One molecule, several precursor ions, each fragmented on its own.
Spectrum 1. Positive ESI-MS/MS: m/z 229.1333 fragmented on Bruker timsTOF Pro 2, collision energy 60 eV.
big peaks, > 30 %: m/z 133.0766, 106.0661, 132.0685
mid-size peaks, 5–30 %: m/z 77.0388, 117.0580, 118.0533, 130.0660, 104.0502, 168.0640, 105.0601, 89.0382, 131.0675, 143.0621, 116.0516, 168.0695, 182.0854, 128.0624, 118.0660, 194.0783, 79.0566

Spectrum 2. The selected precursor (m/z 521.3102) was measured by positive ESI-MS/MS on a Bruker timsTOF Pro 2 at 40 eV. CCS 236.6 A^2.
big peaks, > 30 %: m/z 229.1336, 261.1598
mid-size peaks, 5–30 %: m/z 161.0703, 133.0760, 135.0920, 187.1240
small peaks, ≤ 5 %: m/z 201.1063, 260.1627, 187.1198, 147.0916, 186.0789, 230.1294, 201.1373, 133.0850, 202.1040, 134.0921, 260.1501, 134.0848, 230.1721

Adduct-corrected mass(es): 260.1522 from 229.1333 as [M+H-CH3OH]+, 260.1515 from 521.3102 as [2M+H]+.
FORMULA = C15H20N2O2
FRAGMENTS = from the [2M+H]+ precursor, 261.1598 C15H21N2O2+, 229.1336 C14H17N2O+, 161.0703 C9H9N2O+, 135.0920 C8H11N2+, 133.0760 C8H9N2+
NAME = N-(2,3-dihydro-1H-indol-5-yl)-2-(1-methoxycyclobutyl)acetamide
SMILES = c1cc2c(cc1NC(=O)CC1(OC)CCC1)CCN2
